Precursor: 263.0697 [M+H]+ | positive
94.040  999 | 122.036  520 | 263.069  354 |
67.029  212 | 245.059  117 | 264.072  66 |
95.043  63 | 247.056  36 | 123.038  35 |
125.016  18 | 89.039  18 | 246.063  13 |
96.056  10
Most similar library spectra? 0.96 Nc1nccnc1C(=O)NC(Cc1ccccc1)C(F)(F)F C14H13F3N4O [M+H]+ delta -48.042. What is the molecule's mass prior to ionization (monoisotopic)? 262.0621. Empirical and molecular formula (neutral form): C12H11ClN4O. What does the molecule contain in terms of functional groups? amide, benzene ring, aryl chloride. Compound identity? 3-amino-N-(3-chloro-4-methylphenyl)pyrazine-2-carboxamide. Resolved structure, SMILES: Cc1ccc(NC(=O)c2nccnc2N)cc1Cl. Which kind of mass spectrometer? Bruker timsTOF Pro 2. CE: stepped 20/40/60 eV. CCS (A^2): 165.9.
